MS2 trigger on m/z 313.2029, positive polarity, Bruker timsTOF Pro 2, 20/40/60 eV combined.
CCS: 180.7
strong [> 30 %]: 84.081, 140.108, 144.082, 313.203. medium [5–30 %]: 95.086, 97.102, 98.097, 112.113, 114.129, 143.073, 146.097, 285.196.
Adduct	[M+H]+
Candidate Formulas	C18H24N4O (+2.0 ppm), C8H22F2N10O (+3.2 ppm), C14H30ClFN2O2 (-7.6 ppm); 20 CHNOPSFCl formulas within 10 ppm
Formula	C18H24N4O
Smiles	Cc1c(CC(=O)N2CCCC2C(C)C)nnn1-c1ccccc1
